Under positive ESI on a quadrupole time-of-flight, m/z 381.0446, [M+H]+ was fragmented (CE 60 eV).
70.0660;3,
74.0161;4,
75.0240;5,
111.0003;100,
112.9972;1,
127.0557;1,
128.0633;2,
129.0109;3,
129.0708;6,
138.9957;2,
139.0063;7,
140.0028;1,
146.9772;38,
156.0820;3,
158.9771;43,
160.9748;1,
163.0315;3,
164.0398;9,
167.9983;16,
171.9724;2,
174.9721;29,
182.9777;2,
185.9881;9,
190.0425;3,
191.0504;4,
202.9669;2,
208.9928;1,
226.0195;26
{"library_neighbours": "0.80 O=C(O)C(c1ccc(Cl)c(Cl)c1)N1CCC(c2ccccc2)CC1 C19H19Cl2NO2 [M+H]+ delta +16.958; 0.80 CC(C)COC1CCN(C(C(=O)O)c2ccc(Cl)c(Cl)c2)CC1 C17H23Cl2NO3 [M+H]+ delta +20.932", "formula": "C14H18Cl2N2O4S", "fragments": "226.0195 C11H10Cl2N+, 185.9881 C8H6Cl2N+, 111.0003 C6H4Cl+", "diagnostic_ions": "70.0660 = pyrrolinium (proline/pyrrolidine immonium)", "groups": "carboxylic acid, tertiary amine, sulfonamide, benzene ring, pyrrolidine, aryl chloride", "smiles": "CCNS(=O)(=O)C1CCN(C(C(=O)O)c2cccc(Cl)c2Cl)C1"}
